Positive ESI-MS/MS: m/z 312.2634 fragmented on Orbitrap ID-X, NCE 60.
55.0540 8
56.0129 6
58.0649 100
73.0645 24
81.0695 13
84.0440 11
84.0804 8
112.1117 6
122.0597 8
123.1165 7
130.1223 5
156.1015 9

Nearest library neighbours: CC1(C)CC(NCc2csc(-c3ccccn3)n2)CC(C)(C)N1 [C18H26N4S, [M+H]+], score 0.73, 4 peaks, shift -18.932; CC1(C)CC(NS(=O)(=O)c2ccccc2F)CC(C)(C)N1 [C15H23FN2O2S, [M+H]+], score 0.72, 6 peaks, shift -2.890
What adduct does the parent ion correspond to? [M+H]+
Enter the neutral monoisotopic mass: 311.2573
Which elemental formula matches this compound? C17H33N3O2
Do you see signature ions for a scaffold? 84.0804 = tetrahydropyridinium (piperidine type)
Suggested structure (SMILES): O1C(C)CN(C(=O)NC2CC(C)(C)NC(C)(C)C2)CC1(C)C
